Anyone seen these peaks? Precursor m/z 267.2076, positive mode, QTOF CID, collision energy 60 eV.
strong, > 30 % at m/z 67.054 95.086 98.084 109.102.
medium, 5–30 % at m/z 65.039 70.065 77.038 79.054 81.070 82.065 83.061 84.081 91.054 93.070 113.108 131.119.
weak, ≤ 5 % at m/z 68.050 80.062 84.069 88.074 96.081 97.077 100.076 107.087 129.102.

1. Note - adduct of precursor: [M+H]+
2. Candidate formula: C15H26N2O2
3. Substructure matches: amide, alcohol, tertiary amine, piperazine
4. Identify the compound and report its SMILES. C1CC2CC1CC2CC(=O)N1CCN(C)CC1CO
